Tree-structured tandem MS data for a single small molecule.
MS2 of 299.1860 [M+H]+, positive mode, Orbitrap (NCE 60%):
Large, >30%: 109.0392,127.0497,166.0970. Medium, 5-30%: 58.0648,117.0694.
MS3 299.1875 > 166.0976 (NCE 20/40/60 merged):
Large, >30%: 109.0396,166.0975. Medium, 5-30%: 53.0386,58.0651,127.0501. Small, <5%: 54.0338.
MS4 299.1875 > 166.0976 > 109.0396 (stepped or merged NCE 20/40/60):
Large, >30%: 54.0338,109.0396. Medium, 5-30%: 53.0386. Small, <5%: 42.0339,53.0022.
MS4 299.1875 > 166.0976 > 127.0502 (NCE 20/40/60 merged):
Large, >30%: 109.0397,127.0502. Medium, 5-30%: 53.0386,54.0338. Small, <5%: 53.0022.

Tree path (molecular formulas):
C17H23N4O+ -(C9H11N)-> C8H12N3O+ -(C3H7N)-> C5H5N2O+
1. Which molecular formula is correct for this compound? C17H22N4O
2. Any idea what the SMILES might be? Cc1cc(C(=O)N2CCN(C)C(Cc3ccccc3)C2)n[nH]1
3. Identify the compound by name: 2-benzyl-1-methyl-4-(3-methyl-1H-pyrazole-5-carbonyl)piperazine
